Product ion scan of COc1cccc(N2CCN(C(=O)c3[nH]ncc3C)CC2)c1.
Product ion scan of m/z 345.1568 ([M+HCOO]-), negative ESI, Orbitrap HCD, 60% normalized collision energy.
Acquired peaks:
# TALL (above 30% of base peak)
41.998, 44.998, 80.050
# MEDIUM (5-30%)
81.045, 107.038, 145.053, 160.076
